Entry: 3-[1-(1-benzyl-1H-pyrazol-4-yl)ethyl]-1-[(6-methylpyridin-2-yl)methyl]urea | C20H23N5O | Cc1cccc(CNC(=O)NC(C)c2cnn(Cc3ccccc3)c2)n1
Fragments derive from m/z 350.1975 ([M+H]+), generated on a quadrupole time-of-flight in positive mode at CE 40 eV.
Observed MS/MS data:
185.1080:0.443 (C12H13N2+);149.0716:0.092 (C8H9N2O+);123.0921:0.178 (C7H11N2+);106.0656:0.228 (C7H8N+);91.0547:1.000 (C7H7+)
CCS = 184.2
